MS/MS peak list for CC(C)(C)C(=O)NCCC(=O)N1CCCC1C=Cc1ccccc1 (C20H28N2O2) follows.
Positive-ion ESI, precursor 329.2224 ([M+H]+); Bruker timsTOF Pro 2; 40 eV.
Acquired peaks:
above 30% of base peak: [85.066 [C5H9O+], 91.055 [C7H7+], 114.092 [C6H12NO+], 115.055 [C9H7+], 129.071 [C10H9+], 156.102 [C8H14NO2+], 157.102 [C12H13+]]
5-30%: [70.066 [C4H8N+], 72.045 [C3H6NO+], 96.081 [C6H10N+], 102.092 [C5H12NO+], 174.128 [C12H16N+]]
